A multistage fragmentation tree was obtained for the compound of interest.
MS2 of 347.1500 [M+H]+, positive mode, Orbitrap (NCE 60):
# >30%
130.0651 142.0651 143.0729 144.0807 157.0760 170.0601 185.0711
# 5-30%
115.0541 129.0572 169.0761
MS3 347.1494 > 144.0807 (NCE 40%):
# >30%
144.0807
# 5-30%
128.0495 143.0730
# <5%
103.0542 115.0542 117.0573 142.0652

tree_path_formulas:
C20H19N4O2+ -(C10H9N3O2)-> C10H10N+
- MolecularFormula: C20H18N4O2
- Structure, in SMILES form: CC(=O)Nc1ccc(C=NNC(=O)c2cc3ccccc3nc2C)cc1
